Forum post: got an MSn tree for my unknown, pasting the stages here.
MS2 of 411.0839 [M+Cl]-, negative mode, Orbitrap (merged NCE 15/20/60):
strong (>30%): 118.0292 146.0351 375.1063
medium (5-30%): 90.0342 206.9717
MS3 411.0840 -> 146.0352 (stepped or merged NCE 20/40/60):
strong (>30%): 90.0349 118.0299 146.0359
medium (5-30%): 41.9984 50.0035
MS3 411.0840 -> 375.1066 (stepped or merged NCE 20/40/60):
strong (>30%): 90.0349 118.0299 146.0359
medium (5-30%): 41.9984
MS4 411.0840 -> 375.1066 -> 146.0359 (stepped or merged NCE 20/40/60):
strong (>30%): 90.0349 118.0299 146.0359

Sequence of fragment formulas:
C18H15ClF3N4O2- -(C11H11ClF3NO)-> C7H4N3O-
C18H15ClF3N4O2- -(ClH)-> C18H14F3N4O2- -(C11H10F3NO)-> C7H4N3O-
- Composition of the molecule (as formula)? C18H15F3N4O2
- Connectivity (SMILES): O=C(CCCn1nnc2ccccc2c1=O)Nc1ccc(C(F)(F)F)cc1
